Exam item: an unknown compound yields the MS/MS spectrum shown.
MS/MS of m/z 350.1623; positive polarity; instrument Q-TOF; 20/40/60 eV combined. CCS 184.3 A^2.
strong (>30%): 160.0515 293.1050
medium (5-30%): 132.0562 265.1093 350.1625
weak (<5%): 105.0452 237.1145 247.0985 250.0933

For [M+H]+ the neutral molecule weighs 350.1623 - 1.0073 = 349.1550.
Formula: C19H19N5O2, +3.3 ppm, RDBE 13 (one of 51 candidates at 10 ppm).
With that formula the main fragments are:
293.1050 C16H13N4O2+, loss of C3H7N
265.1093 C15H13N4O+, loss of C4H7NO
160.0515 C8H6N3O+, loss of C11H14N2O
132.0562 C7H6N3+, loss of C12H14N2O2
Suggested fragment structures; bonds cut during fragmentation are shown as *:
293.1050 *C(=O)c1ccc(C)c(NC(=O)c2cnc3[nH]c(C)nc3c2)c1
265.1093 *c1ccc(C)c(NC(=O)c2cnc3[nH]c(C)nc3c2)c1
160.0515 *C(=O)c1cnc2[nH]c(C)nc2c1
132.0562 *c1cnc2[nH]c(C)nc2c1
Here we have N-[5-(cyclopropylcarbamoyl)-2-methylphenyl]-2-methyl-3H-imidazo[4,5-b]pyridine-6-carboxamide, C19H19N5O2, whose SMILES is Cc1nc2cc(C(=O)Nc3cc(C(=O)NC4CC4)ccc3C)cnc2[nH]1.
